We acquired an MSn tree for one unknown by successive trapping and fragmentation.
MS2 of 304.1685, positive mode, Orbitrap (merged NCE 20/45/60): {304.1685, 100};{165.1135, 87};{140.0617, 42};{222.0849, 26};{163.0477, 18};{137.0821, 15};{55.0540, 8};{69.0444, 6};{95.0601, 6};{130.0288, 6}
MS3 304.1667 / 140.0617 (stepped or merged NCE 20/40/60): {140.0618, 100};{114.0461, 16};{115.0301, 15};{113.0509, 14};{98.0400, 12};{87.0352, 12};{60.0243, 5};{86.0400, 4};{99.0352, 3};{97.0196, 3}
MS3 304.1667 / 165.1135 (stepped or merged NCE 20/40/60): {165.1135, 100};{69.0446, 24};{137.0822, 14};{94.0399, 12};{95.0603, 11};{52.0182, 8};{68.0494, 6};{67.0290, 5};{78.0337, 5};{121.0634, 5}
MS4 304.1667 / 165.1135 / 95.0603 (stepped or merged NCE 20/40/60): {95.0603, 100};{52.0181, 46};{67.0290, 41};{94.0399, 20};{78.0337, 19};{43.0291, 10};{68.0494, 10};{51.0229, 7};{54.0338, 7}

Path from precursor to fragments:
C14H19FN7+, minus C8H12N4 gives C6H7FN3+
C14H19FN7+, minus C6H6FN3 gives C8H13N4+
Ion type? [M+H]+. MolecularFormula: C14H18FN7. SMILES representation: CCNc1ccnc(N2CCN(c3ncc(F)cn3)CC2)n1. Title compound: N-ethyl-2-[4-(5-fluoropyrimidin-2-yl)piperazin-1-yl]pyrimidin-4-amine.
